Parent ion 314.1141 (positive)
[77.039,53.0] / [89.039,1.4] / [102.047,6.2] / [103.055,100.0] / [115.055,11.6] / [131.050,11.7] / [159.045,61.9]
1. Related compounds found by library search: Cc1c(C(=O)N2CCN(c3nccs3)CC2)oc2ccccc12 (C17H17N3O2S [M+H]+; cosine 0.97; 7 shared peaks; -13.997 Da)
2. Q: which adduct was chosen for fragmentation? [M+H]+
3. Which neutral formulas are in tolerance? C16H15N3O4 (+1.8 ppm), C12H19F3NO3P (+4.3 ppm), C17H16FN3S (+6.2 ppm); 45 CHNOPSFCl formulas within 10 ppm
4. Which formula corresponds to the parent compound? C16H15N3O4
5. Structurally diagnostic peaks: 77.039 = phenyl
6. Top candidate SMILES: Cc1c(C(=O)N2CCOCC2c2ncon2)oc2ccccc12
7. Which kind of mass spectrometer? Bruker timsTOF Pro 2
8. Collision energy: 60 eV
9. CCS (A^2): 167.4
